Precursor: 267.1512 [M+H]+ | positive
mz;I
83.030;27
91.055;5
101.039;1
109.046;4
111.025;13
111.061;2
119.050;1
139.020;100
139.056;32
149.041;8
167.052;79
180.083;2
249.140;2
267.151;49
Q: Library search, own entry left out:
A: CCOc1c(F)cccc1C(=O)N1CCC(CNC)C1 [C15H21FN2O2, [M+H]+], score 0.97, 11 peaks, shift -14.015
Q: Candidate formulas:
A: C14H19FN2O2 (+3.3 ppm), C13H24ClFO2 (-3.6 ppm), C7H16F2N8O (+9.1 ppm), C11H23FN2O2S (-9.4 ppm); 12 CHNOPSFCl formulas within 10 ppm
Q: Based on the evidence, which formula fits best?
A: C14H19FN2O2
Q: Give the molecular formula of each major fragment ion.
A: 167.052 C9H8FO2+; 149.041 C9H6FO+; 139.056 C8H8FO+; 139.020 C7H4FO2+; 111.025 C6H4FO+; 109.046 C7H6F+; 83.030 C5H4F+
Q: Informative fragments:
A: 109.046 = fluorobenzyl
Q: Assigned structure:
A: CCOc1c(F)cccc1C(=O)N1CCC(CN)C1
Q: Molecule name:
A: 1-[1-(2-ethoxy-3-fluorobenzoyl)pyrrolidin-3-yl]methanamine
Q: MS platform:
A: Bruker timsTOF Pro 2
Q: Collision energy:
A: stepped 20/40/60 eV
Q: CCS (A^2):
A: 157.6
